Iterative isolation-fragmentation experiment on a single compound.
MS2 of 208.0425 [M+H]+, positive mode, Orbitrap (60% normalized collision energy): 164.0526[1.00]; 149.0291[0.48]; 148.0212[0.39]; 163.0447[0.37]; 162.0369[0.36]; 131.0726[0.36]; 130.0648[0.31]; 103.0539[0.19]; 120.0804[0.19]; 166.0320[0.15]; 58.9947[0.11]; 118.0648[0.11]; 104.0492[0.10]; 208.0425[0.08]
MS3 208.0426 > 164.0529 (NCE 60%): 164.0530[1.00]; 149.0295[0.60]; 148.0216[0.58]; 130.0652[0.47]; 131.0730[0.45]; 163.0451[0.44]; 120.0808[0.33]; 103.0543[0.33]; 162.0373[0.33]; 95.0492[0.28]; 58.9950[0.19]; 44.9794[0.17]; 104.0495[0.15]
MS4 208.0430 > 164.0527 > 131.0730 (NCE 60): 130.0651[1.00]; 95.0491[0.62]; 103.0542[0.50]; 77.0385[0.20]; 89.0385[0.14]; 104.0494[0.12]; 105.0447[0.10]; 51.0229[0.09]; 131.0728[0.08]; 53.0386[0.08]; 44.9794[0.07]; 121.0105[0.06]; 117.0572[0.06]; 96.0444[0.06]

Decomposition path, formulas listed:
C10H10NO2S+ -(CO2)-> C9H10NS+ -(HS)-> C9H9N+
Question: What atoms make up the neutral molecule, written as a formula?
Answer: C10H9NO2S
Question: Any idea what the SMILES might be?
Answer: Cc1ccnc2sc(C(=O)O)c(C)c12
